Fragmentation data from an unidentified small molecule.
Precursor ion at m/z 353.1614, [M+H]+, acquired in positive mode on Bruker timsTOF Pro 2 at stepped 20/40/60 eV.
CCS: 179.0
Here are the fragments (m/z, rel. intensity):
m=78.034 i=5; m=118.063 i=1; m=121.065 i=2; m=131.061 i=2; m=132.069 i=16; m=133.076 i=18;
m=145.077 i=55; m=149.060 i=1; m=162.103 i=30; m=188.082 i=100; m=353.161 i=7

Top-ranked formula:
C19H20N4O3
SMILES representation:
COC(=O)c1ccc(CNC(=O)NCCc2cn3ccccc3n2)cc1
